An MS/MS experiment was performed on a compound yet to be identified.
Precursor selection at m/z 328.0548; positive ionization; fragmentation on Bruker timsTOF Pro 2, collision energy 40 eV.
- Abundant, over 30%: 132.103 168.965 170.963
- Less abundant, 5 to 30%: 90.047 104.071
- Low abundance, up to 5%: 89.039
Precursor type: [M+H]+. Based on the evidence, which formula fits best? C14H18BrNO3. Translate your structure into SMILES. CCOC(=O)CN(CC)C(=O)Cc1ccc(Br)cc1.
